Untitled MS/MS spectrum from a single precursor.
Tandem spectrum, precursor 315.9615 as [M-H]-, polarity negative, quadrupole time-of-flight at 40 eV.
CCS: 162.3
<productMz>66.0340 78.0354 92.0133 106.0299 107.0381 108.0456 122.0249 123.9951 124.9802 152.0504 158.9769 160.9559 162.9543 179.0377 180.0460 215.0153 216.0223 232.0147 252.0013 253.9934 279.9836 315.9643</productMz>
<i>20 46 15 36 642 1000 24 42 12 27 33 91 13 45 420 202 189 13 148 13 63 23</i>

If [M-H]- is correct, the neutral compound is 315.9615 + 1.0073 = 316.9688 Da.
63 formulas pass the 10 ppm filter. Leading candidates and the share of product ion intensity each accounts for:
C8H10ClFNO5PS -0.7 ppm, 100%
C9H10Cl2FNO4S -1.2 ppm, 99%
C12H9Cl2NO3S +2.4 ppm, 99%
C11H9ClNO4PS +2.9 ppm, 85%
C6H10Cl2N5O2PS +5.6 ppm, 94%
Tie-break: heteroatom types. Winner C12H9Cl2NO3S (+2.4 ppm, RDBE 8); runner-up C8H10ClFNO5PS needs more element kinds.
Peak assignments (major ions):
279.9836 C12H7ClNO3S-, loss of hydrogen chloride (ClH)
108.0456 C6H6NO-, loss of C6H2Cl2O2S
107.0381 C6H5NO-, loss of C6H3Cl2O2S
106.0299 C6H4NO-, loss of C6H4Cl2O2S
78.0354 C5H4N-, loss of C7H4Cl2O3S
For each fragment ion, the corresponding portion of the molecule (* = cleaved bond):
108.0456 *Nc1cccc(O)c1
107.0381 *Nc1cccc(O)c1
106.0299 *Nc1cccc(O)c1
These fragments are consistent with 2,5-dichloro-N-(3-hydroxyphenyl)benzene-1-sulfonamide, C12H9Cl2NO3S (O=S(=O)(Nc1cccc(O)c1)c1cc(Cl)ccc1Cl).
Isomeric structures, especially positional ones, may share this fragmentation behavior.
